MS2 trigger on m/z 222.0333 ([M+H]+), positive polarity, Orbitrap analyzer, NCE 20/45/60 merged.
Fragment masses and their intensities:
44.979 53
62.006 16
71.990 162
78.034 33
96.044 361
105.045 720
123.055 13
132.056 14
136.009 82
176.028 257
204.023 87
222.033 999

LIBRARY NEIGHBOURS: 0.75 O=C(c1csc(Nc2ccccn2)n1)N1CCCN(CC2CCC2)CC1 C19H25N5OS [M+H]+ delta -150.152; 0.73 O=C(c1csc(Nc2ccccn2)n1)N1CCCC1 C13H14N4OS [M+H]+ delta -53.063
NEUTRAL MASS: 221.0259
CANDIDATE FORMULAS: C9H7N3O2S (+0.6 ppm), C9H4F5N (-1.7 ppm), C7H9FNO4P (+3.2 ppm); 9 CHNOPSFCl formulas within 5 ppm
FORMULA: C9H7N3O2S
PRECURSOR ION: C9H8N3O2S+
FRAGMENTS: 204.023 C9H6N3OS+, 176.028 C8H6N3S+, 78.034 C5H4N+
SMILES: OC(=O)c1csc(Nc2ccccn2)n1
